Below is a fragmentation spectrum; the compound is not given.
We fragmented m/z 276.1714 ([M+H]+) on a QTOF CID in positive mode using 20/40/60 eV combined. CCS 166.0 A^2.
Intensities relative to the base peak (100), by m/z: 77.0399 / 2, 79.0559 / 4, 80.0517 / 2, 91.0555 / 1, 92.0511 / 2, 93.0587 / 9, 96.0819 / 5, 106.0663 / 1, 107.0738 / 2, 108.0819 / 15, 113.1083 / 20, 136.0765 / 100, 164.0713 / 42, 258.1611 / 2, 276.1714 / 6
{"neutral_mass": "275.1634", "formula": "C15H21N3O2", "rdbe": "7", "groups": "amide, primary amine, pyridine, pyrrolidine", "smiles": "Cc1cc(C)c(CC(=O)N2CC3CCC3(N)C2)c(=O)[nH]1"}
